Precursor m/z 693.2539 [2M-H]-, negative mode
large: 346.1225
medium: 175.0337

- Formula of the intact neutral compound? C17H21N3O3S
- Determine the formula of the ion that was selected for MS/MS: C34H41N6O6S2-
- Annotated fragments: 175.0337 C9H7N2S-
- 2D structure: O=C(NCC1(CO)CCOCC1)Nc1nc(-c2ccccc2)cs1
- MS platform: Bruker timsTOF Pro 2
- Collision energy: 20 eV
- CCS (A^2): 258.1
